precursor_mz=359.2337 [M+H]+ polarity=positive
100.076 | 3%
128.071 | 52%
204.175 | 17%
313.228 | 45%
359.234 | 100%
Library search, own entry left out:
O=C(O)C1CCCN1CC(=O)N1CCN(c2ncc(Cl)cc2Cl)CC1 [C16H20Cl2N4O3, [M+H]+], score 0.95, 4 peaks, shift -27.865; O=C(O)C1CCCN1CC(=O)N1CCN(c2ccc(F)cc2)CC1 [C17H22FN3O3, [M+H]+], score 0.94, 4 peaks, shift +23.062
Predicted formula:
C21H30N2O3
Top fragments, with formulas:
313.228 C20H29N2O+; 204.175 C14H22N+; 128.071 C6H10NO2+; 100.076 C5H10NO+
Structure, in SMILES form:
Cc1ccc(CCC2CCN(C(=O)CN3CCCC3C(=O)O)CC2)cc1
Name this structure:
1-(2-{4-[2-(4-methylphenyl)ethyl]piperidin-1-yl}-2-oxoethyl)pyrrolidine-2-carboxylic acid
MS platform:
Bruker timsTOF Pro 2
Energy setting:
20 eV
CCS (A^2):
200.1
